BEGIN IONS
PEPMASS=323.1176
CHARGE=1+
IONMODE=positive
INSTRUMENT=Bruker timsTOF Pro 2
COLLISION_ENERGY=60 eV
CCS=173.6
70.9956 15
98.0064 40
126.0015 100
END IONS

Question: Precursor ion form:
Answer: [M+H]+
Question: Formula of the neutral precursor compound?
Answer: C14H18N4O3S
Question: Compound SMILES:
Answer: Cc1ncsc1C(=O)N1CCOCC1c1nnc(C(C)C)o1
